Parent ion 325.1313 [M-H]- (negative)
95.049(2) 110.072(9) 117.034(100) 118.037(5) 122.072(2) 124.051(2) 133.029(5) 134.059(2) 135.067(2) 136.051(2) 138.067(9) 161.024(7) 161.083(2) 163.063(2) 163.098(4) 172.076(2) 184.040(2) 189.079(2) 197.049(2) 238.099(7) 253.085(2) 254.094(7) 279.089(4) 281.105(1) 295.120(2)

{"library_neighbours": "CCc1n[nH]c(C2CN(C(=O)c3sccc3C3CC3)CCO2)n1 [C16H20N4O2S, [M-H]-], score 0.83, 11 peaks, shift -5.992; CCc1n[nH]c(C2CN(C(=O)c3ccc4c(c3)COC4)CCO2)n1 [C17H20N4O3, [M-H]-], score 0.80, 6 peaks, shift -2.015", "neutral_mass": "326.1379", "formula": "C17H18N4O3", "groups": "amide, benzene ring, morpholine, furan", "smiles": "CCc1n[nH]c(C2CN(C(=O)c3coc4ccccc34)CCO2)n1", "name": "4-(1-benzofuran-3-carbonyl)-2-(3-ethyl-1H-1,2,4-triazol-5-yl)morpholine", "instrument": "Bruker timsTOF Pro 2", "collision_energy": "40 eV", "ccs": "179.3"}
